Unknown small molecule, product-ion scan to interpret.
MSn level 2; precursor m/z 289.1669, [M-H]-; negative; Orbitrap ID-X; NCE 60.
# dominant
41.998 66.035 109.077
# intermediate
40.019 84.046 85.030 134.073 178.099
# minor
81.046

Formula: C15H22N4O2
Smiles: CC(C)c1cc(C(=O)N2CCN(C(=O)C3CC3)CC2)n[nH]1
